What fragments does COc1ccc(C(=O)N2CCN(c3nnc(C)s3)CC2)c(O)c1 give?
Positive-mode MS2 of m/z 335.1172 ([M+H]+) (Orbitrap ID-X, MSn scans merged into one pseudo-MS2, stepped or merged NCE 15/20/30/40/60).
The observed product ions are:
(42.0338, 5) [C2H4N+] (44.0495, 4) [C2H6N+] (52.0308, 4) [C4H4+] (56.0494, 3) [C3H6N+] (57.9746, 3) (70.0650, 13) [C4H8N+] (71.9902, 5) (74.0058, 3) (95.0490, 8) [C6H7O+] (99.0011, 12) [C3H3N2S+] (108.0205, 3) [C6H4O2+] (142.0433, 30) [C5H8N3S+] (151.0389, 28) [C8H7O3+] (168.0590, 3) [C7H10N3S+] (185.0855, 100) [C7H13N4S+] (335.1170, 7) [C15H19N4O3S+]
